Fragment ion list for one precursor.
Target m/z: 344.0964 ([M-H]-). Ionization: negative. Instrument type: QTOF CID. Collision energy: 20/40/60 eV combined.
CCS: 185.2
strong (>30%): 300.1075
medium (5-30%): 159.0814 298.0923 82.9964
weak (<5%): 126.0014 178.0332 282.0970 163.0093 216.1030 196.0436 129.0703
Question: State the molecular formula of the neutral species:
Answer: C18H19NO4S
Question: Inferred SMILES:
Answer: O=C(NCC1(CO)CCC1c1ccccc1)c1csc(C(=O)O)c1
